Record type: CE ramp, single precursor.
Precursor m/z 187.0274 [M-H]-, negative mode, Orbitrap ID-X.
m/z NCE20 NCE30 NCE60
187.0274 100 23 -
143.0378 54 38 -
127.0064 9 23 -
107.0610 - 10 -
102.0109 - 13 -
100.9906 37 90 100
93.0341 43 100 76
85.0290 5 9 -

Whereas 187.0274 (C7H8ClN2O2-) is the most intense fragment under gentle conditions, 100.9906 (C3H2ClN2-) prevails under harsh ones.
What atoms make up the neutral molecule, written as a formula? C7H9ClN2O2
Candidate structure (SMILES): CC(C)(C(=O)O)n1cc(Cl)cn1
What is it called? 2-(4-chloro-1H-pyrazol-1-yl)-2-methylpropanoic acid
